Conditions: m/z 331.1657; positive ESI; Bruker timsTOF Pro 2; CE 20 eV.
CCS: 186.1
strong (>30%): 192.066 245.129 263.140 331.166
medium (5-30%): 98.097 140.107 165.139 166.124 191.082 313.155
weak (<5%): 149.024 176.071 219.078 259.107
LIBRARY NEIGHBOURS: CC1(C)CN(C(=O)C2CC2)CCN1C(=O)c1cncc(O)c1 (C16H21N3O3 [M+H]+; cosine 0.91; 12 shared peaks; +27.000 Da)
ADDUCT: [M+H]+
FORMULA: C18H22N2O4
SMILES: OC(=O)c1cccc(C(=O)N2CCN(C(=O)C3CC3)CC2(C)C)c1
